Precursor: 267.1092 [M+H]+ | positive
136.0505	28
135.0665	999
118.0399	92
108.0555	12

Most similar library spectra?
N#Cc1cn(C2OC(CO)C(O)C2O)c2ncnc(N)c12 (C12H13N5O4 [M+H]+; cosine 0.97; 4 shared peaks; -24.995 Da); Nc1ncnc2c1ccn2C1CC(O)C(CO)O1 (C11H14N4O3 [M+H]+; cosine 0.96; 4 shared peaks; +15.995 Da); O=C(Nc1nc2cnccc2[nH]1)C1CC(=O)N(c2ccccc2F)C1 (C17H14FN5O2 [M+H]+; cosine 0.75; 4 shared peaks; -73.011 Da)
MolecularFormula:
C11H14N4O4
Name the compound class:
Nucleosides, nucleotides, and analogues > Pyrrolopyrimidine nucleosides and nucleotides
Which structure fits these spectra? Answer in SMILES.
O1C(CO)C(O)C(O)C1n1ccc2c(N)ncnc21
Library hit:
tubercidin
The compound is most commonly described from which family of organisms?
Streptomycetaceae
Instrument:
Orbitrap ID-X
Energy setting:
60% (normalized)
